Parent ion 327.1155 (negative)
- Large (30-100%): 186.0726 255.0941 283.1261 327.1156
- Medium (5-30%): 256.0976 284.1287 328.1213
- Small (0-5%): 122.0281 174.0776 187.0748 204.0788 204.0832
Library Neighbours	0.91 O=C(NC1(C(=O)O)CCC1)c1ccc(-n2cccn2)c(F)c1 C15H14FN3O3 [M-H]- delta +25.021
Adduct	[M-H]-
Candidate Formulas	C18H17FN2O3 (+1.4 ppm), C10H21FN4O5S (+3.4 ppm), C13H23F3N2S2 (-8.2 ppm), C12H26Cl2N4S (-8.4 ppm); 58 CHNOPSFCl formulas within 10 ppm
Formula	C18H17FN2O3
Fragments	283.1261 C17H16FN2O-; 255.0941 C15H12FN2O-; 204.0832 C12H11FNO-; 186.0726 C12H9FN-
Rdbe	11
Smiles	C(=O)(O)c1cc(C(=O)N(Cc2ccccc2F)C2CCC2)ccn1
Instrument	Bruker timsTOF Pro 2
Collision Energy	20 eV
Ccs	185.4
